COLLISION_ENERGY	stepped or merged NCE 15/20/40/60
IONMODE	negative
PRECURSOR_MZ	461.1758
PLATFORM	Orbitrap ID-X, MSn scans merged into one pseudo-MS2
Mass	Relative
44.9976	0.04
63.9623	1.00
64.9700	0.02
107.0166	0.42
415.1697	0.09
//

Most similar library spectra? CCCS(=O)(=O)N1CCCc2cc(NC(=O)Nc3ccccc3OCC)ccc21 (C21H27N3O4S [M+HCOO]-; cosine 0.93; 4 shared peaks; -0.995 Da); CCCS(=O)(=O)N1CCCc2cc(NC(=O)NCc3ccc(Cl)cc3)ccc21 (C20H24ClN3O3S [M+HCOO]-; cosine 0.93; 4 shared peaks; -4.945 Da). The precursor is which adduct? [M+HCOO]-. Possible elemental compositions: C12H24ClF3N10O (+0.2 ppm), C22H28N2O4S (+1.5 ppm), C25H27F3S (-2.3 ppm); 69 CHNOPSFCl formulas within 5 ppm. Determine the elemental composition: C22H28N2O4S. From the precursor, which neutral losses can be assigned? CH2O2 (formic acid from the adduct) to 415.1697. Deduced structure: CCCS(=O)(=O)N1CCCc2cc(NC(=O)Cc3ccc(OCC)cc3)ccc21.
